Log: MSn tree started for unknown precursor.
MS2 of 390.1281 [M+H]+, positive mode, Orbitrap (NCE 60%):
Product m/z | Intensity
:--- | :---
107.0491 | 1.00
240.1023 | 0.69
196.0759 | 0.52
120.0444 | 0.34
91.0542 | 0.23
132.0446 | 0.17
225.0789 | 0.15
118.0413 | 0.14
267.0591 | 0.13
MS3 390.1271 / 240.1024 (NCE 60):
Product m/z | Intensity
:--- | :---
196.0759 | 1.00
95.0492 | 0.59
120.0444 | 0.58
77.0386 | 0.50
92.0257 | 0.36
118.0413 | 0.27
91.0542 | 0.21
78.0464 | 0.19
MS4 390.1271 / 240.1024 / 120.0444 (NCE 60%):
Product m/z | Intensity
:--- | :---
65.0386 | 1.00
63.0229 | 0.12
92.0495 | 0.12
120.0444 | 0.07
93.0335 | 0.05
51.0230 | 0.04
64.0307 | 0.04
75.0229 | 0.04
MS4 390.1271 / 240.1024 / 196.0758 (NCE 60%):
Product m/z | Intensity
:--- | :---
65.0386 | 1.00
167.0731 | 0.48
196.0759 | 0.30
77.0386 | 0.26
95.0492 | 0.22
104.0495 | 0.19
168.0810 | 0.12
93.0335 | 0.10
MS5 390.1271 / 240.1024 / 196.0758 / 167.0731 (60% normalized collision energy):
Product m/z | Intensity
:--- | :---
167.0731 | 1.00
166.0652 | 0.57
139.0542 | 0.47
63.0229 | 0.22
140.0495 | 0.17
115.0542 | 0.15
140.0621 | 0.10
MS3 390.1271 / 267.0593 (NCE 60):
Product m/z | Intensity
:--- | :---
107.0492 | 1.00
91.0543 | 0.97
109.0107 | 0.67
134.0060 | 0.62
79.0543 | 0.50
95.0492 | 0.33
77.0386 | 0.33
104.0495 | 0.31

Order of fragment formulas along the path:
C22H20N3O2S+, minus C7H9NO gives C15H11N2OS+
1. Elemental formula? C22H19N3O2S
2. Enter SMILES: COc1ccccc1-c1nc(=Nc2ccccc2)sn1-c1ccccc1OC
